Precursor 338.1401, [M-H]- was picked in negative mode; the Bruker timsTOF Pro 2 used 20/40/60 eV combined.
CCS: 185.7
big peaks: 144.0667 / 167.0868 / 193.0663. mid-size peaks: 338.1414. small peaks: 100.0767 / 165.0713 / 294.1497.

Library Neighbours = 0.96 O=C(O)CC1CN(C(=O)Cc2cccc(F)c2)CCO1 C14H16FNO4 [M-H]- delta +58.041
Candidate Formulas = C20H21NO4 (+0.9 ppm), C13H21N7O2S (-1.1 ppm), C11H26N5O3PS (-6.0 ppm); 47 CHNOPSFCl formulas within 10 ppm
Formula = C20H21NO4
Precursor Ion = C20H20NO4-
Fragments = 294.1497 C19H20NO2-; 193.0663 C14H9O-; 167.0868 C13H11-; 144.0667 C6H10NO3-
Neutral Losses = CO2 (carbon dioxide) to 294.1497
Smiles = O=C(O)CC1CN(C(=O)Cc2ccc(-c3ccccc3)cc2)CCO1
